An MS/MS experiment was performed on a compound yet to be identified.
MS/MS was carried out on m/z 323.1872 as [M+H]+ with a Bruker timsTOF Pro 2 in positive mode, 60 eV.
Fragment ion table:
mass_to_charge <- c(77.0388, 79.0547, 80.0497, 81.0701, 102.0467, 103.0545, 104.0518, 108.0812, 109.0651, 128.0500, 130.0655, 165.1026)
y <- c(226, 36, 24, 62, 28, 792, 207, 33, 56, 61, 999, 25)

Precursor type [M+H]+; M(neutral) = 323.1872 - 1.0073 = 322.1799 Da.
We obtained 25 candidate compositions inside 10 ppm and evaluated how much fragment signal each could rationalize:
C19H22N4O +1.7 ppm, 92%
C16H23FN4O2 -1.8 ppm, 92%
C17H27N2O2P -3.4 ppm, 92%
Parsimony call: C19H22N4O (+1.7 ppm, RDBE 11) beats C16H23FN4O2, which covers the fragments equally but needs more heteroatom kinds.
Explaining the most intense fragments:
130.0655 C9H8N+, loss of C10H15N3O
128.0500 C9H6N+, loss of C10H17N3O
108.0812 C7H10N+, loss of C12H13N3O
103.0545 C8H7+, loss of C11H16N4O
81.0701 C6H9+, loss of C13H14N4O
79.0547 C6H7+, loss of C13H16N4O
77.0388 C6H5+, loss of C13H18N4O; phenyl
Candidate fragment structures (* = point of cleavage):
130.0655 *Cc1ccc(C#N)cc1C
128.0500 *Cc1ccc(C#N)cc1C
108.0812 *N1CC2CCCC2(*)C1
103.0545 *Cc1ccc(*)cc1C
ID: c1(C)nnc(C23CCCC2CN(Cc2ccc(C#N)cc2C)C3)o1  FORMULA: C19H22N4O
Without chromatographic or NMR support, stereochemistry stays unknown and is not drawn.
